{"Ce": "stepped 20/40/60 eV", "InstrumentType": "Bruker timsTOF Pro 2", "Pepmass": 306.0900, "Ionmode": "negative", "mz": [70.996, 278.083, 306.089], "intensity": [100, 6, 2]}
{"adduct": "[M-H]-", "candidate_formulas": "C14H20ClF2NS (-0.1 ppm), C12H16F3N3OS (+2.1 ppm), C9H20F3N3OS2 (-8.8 ppm); 47 CHNOPSFCl formulas within 10 ppm", "formula": "C12H16F3N3OS", "smiles": "Cc1nnsc1C(=O)NCC1CCC(C(F)(F)F)CC1"}
